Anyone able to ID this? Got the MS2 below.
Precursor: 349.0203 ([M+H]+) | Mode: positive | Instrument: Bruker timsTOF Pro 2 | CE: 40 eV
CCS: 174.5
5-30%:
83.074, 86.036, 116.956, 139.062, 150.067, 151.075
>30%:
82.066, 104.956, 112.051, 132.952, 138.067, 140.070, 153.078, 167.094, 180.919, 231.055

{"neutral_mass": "348.0118", "precursor_ion": "C11H14ClN4O3S2+", "fragments": "231.055 C7H11N4O3S+; 180.919 C4H2ClO2S2+; 82.066 C5H8N+", "formula": "C11H13ClN4O3S2", "rdbe": "7", "groups": "sulfonamide; piperidine; thiophene; aryl chloride", "smiles": "O=c1nc(C2CCN(S(=O)(=O)c3ccc(Cl)s3)CC2)[nH][nH]1", "name": "5-{1-[(5-chlorothiophen-2-yl)sulfonyl]piperidin-4-yl}-2,3-dihydro-1H-1,2,4-triazol-3-one"}
